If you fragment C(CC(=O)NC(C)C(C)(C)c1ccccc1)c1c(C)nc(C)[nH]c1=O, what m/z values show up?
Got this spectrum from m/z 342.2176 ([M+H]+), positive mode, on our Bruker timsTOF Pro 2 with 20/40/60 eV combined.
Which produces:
major (30-100%) | 151.087 [C8H11N2O+], 179.082 [C9H11N2O2+]
moderate (5-30%) | 91.055, 96.045 [C5H6NO+], 137.072 [C7H9N2O+], 147.118 [C11H15+], 164.144 [C11H18N+], 342.218 [C20H28N3O2+]
minor (0-5%) | 105.070 [C8H9+], 110.061 [C6H8NO+], 178.098 [C9H12N3O+]
Ion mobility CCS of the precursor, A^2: 185.3
